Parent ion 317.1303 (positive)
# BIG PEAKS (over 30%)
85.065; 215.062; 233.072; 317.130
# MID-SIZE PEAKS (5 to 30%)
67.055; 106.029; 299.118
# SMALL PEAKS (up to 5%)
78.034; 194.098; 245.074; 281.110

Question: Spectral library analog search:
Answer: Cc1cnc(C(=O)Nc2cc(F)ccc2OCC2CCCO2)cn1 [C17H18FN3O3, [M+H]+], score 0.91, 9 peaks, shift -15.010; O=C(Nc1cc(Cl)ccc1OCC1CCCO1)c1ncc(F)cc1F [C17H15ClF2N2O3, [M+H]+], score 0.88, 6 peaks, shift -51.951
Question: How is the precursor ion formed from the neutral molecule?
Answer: [M+H]+
Question: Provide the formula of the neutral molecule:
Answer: C17H17FN2O3
Question: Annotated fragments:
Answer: 233.072 C12H10FN2O2+; 215.062 C12H8FN2O+; 85.065 C5H9O+
Question: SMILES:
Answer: c1(NC(=O)c2ccccn2)cc(F)ccc1OCC1CCCO1
Question: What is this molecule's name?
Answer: N-{5-fluoro-2-[(oxolan-2-yl)methoxy]phenyl}pyridine-2-carboxamide
Question: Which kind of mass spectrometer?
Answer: Bruker timsTOF Pro 2
Question: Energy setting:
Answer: 20 eV
Question: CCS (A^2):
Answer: 168.1
